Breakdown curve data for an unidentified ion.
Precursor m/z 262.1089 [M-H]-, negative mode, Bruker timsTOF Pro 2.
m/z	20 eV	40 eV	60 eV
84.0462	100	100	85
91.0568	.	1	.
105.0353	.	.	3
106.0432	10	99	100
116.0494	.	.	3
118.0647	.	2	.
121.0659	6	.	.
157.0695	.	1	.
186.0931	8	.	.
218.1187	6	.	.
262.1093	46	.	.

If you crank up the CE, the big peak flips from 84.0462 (C4H6NO-) to 106.0432 (C7H6O-).
Fragments: 106.0432 C7H6O-, 84.0462 C4H6NO-
Formula: C14H17NO4
Smiles: COc1ccccc1CCNC(=O)C1(C(=O)O)CC1
